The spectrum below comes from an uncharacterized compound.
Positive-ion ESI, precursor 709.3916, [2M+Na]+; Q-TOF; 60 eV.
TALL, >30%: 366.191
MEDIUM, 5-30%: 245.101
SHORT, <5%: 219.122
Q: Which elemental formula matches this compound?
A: C18H25N5O2
Q: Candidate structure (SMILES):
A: C1CCc2nn(CCCNC(=O)NC(C)c3ccccc3)c(=O)n2C1
